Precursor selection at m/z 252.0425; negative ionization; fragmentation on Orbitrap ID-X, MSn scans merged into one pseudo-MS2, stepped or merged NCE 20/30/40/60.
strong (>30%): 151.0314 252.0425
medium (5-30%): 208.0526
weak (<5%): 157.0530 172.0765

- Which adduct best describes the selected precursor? [M-H]-
- Which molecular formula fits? C12H12ClNO3
- Formula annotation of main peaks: 208.0526 C11H11ClNO-, 157.0530 C10H7NO-, 151.0314 C9H8Cl-
- Please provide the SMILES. CN1C(=O)CC(C(=O)O)C1c1cccc(Cl)c1
